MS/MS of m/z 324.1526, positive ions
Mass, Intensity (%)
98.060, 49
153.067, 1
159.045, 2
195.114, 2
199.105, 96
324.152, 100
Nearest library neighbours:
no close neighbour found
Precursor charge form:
[M+H]+
Formula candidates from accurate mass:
C9H19F2N9S (+0.3 ppm), C11H22F5N3S (-0.4 ppm), C8H21ClF3N7O (+1.6 ppm), C16H19F2N3O2 (+2.4 ppm), C10H22ClN7O3 (-6.0 ppm); 33 CHNOPSFCl formulas within 10 ppm
Formula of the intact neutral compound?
C16H19F2N3O2
Write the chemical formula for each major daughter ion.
199.105 C10H13F2N2+; 98.060 C5H8NO+
Inferred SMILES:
O=C1CCCC(C(=O)N2CCN(c3c(F)cccc3F)CC2)N1
What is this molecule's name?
(6R)-6-[4-(2,6-difluorophenyl)piperazine-1-carbonyl]piperidin-2-one
MS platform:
Bruker timsTOF Pro 2
Energy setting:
20 eV
Collision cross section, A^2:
179.4
